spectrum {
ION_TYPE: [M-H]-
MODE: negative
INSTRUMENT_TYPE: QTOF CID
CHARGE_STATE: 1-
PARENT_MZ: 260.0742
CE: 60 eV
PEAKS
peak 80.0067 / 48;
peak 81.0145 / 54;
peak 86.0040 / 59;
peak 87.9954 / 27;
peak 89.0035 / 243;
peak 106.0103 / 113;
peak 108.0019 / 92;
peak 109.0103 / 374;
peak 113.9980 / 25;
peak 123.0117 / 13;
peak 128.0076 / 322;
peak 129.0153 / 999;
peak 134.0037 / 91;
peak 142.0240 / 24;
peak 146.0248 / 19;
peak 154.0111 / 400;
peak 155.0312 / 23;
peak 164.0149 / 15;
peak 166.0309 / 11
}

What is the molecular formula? C11H13F2NO4. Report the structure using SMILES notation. COCC(CO)NC(=O)c1ccc(O)c(F)c1F.
